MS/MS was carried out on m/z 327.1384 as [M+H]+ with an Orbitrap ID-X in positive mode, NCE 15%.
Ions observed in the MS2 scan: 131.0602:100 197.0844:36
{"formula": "C18H19ClN4", "class": "Piperazines", "groups": "tertiary amine, aniline nitrogen, benzene ring, pyridine, piperazine, aryl chloride", "smiles": "Clc1ccc(N2CCN(Cc3c[nH]c4ncccc34)CC2)cc1"}
